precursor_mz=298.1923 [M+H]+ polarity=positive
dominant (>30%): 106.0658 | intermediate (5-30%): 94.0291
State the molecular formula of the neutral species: C18H23N3O. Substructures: amide; tertiary amine; benzene ring; piperidine. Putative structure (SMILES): CC1CCCCN1Cc1ccc(NC(=O)c2cc[nH]c2)cc1. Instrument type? Bruker timsTOF Pro 2. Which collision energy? 40 eV. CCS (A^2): 249.7.
